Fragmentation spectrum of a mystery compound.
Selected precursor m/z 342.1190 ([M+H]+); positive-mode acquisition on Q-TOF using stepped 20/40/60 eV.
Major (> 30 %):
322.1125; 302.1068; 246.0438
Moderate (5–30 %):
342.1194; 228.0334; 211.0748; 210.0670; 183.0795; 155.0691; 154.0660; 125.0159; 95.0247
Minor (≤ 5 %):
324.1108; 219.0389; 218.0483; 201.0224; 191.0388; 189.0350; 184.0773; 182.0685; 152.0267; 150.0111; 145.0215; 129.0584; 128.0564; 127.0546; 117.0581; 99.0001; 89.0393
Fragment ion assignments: 322.1125 C16H18ClFN3O+, 302.1068 C16H17ClN3O+, 246.0438 C12H9ClN3O+. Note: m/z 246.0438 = C12H9ClN3O+. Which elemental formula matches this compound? C16H18ClF2N3O. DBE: 8. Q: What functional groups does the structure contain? amide; benzene ring; pyrazole; aryl chloride. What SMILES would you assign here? Cc1cc(Cl)ccc1NC(=O)c1nn(CC(C)C)cc1C(F)F. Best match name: N-(4-chloro-2-methylphenyl)-4-(difluoromethyl)-1-(2-methylpropyl)-1H-pyrazole-3-carboxamide.
